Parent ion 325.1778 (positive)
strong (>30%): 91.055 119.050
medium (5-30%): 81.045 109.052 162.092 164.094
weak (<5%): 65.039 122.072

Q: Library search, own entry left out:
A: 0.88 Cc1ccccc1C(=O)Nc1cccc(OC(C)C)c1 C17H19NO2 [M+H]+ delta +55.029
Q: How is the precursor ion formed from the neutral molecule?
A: [M+H]+
Q: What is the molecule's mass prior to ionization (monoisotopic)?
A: 324.1699
Q: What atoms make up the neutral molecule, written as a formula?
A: C17H20N6O
Q: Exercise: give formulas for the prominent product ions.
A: 164.094 C7H10N5+, 162.092 C10H12NO+, 119.050 C8H7O+, 91.055 C7H7+
Q: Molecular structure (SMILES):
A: Cc1cccc(C(=O)NCCNc2c(C)c(C)nc3ncnn23)c1
Q: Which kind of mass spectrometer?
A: Bruker timsTOF Pro 2
Q: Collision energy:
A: 60 eV
Q: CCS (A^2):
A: 182.1
